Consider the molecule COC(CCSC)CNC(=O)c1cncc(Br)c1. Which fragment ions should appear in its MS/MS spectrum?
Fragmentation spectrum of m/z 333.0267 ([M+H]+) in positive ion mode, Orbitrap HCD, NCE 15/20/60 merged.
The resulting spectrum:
large at m/z 155.944 [C5H3BrN+] / 173.955 / 183.939 [C6H3BrNO+] / 252.997 [C10H10BrN2O+] / 301.001 [C11H14BrN2OS+].
medium at m/z 61.011 [C2H5S+] / 101.042 [C5H9S+] / 333.027 [C12H18BrN2O2S+].
